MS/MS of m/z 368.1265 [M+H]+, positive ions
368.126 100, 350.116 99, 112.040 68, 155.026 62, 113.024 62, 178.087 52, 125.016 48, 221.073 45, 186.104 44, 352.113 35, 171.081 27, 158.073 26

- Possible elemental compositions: C18H22ClNO5 (+1.6 ppm), C11H20Cl2FN9 (-2.9 ppm), C13H18N7O4P (+9.4 ppm); 96 CHNOPSFCl formulas within 10 ppm
- Elemental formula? C18H22ClNO5
- Assign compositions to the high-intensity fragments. 350.116 C18H21ClNO4+, 155.026 C8H8ClO+, 112.040 C5H6NO2+
- Structure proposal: COc1ccc(Cl)cc1C1(CNC(=O)C2CC2C(=O)O)CCOCC1
- Common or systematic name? 2-({[4-(5-chloro-2-methoxyphenyl)oxan-4-yl]methyl}carbamoyl)cyclopropane-1-carboxylic acid
- Which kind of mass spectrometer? Bruker timsTOF Pro 2
- Energy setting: stepped 20/40/60 eV
- Collision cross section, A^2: 187.0
